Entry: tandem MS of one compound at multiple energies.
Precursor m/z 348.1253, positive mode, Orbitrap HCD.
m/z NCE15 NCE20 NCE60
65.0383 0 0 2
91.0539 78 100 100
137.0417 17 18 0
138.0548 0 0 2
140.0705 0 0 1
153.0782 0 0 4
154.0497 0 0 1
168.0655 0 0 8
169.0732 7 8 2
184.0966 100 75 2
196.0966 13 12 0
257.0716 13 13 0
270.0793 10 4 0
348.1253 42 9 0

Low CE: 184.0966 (C9H14NO3+) most intense. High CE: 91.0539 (C7H7+) most intense.
By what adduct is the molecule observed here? [M+H]+
Neutral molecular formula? C18H21NO4S
Propose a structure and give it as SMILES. COc1cc(NC(=O)CSCc2ccccc2)cc(OC)c1OC
